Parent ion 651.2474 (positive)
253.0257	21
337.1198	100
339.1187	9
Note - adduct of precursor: [2M+Na]+
Best-fit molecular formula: C14H22N2O4S
Instrument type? Bruker timsTOF Pro 2
Collision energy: stepped 20/40/60 eV
CCS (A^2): 244.6
